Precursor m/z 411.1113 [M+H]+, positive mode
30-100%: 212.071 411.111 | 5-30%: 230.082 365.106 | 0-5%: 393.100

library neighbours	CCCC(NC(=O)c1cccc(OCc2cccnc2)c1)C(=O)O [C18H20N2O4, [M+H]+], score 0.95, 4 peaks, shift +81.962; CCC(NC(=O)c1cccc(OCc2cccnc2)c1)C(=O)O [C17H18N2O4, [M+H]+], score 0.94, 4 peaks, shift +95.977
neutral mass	410.1033
formula	C22H19ClN2O4
fragments	365.106 C21H18ClN2O2+; 212.071 C13H10NO2+
rdbe	14
smiles	O=C(NC(Cc1cccc(Cl)c1)C(=O)O)c1cccc(OCc2cccnc2)c1
instrument	Bruker timsTOF Pro 2
collision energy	20 eV
ccs	186.0
